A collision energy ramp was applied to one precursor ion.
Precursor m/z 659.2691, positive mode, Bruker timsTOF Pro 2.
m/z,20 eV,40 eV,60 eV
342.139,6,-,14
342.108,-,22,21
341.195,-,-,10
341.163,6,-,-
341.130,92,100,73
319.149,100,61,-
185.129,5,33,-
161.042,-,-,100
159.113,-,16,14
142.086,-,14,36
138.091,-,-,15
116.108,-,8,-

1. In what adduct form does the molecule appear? [2M+Na]+
2. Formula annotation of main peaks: 185.129 C9H17N2O2+; 161.042 C10H9S+; 159.113 C7H15N2O2+; 142.086 C7H12NO2+; 138.091 C8H12NO+
3. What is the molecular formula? C17H22N2O2S
4. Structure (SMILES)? CC(NC(=O)N1CCCC(CO)C1)c1csc2ccccc12
